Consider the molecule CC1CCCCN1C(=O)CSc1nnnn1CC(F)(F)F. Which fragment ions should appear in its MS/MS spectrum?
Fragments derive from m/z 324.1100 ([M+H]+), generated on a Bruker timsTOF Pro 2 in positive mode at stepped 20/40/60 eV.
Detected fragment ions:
Masse 69.0700 Int. 33 (C5H9+)
Masse 83.0859 Int. 35 (C6H11+)
Masse 88.0217 Int. 21 (C3H6NS+)
Masse 98.0969 Int. 176 (C6H12N+)
Masse 126.0919 Int. 155 (C7H12NO+)
Masse 130.0690 Int. 555 (C6H12NS+)
Masse 132.0648 Int. 28
Masse 172.0798 Int. 999
Masse 174.0763 Int. 56
Masse 324.1103 Int. 42 (C11H17F3N5OS+)
Ion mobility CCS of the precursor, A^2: 167.3
